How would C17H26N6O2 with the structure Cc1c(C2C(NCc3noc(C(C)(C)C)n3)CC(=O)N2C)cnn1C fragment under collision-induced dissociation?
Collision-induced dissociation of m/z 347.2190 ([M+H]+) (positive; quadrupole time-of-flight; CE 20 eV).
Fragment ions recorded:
<mz_array>347.2193 316.1775 274.1660 251.1502 246.1346 221.1406 192.1127 190.0983 178.0989 162.1027 109.0766</mz_array>
<intensity_array>0.10 1.00 0.06 0.13 0.02 0.12 0.03 0.10 0.03 0.03 0.02</intensity_array>
